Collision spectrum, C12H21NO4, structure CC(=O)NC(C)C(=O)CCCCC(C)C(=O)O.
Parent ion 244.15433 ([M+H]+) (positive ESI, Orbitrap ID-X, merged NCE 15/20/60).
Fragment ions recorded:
226.14428:100 / 184.13356:87 / 114.05508:30 / 167.10702:21 / 139.11196:19
166.12302:18 / 149.09632:18 / 81.06959:17 / 198.14920:15 / 43.01777:15
44.04945:15 / 93.06960:14 / 156.13848:13 / 208.13372:12 / 86.06002:12
69.06962:12
